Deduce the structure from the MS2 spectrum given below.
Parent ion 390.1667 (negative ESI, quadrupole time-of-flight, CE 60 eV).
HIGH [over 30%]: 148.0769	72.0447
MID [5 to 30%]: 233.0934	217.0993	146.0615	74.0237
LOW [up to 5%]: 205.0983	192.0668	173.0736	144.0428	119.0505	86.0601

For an [M-H]- ion, the uncharged species has mass 390.1667 + 1.0073 = 391.1740 Da.
Candidates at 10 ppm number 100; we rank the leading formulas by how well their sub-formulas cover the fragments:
C19H25N3O6 -0.9 ppm, 100%
C13H26N7O5P +1.7 ppm, 100%
C12H25N9O4S -2.7 ppm, 100%
C12H22FN9O5 +3.0 ppm, 100%
Fragment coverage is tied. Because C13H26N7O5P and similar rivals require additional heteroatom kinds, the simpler C19H25N3O6 is chosen (-0.9 ppm; RDBE 9).
Fragments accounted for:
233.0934 C12H13N2O3-, loss of C7H11NO3
217.0993 C12H13N2O2-, loss of C7H11NO4
205.0983 C11H13N2O2-, loss of C8H11NO4
192.0668 C10H10NO3-, loss of C9H14N2O3
148.0769 C9H10NO-, loss of C10H14N2O5
146.0615 C9H8NO-, loss of C10H16N2O5
86.0601 C4H8NO-, loss of C15H16N2O5
74.0237 C2H4NO2-, loss of C17H20N2O4; glycinate
72.0447 C3H6NO-, loss of C16H18N2O5
Each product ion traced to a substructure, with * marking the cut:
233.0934 *OCCN(*)C(=O)c1cccc(C(=O)N(C)C)c1
148.0769 *c1cccc(C(=O)N(C)C)c1
146.0615 *c1cccc(C(=O)N(C)C)c1
74.0237 *N(*)CC(=O)O
What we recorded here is 2-[N-({4-[3-(dimethylcarbamoyl)benzoyl]morpholin-2-yl}methyl)acetamido]acetic acid, with formula C19H25N3O6 and SMILES CC(=O)N(CC(=O)O)CC1CN(C(=O)c2cccc(C(=O)N(C)C)c2)CCO1.
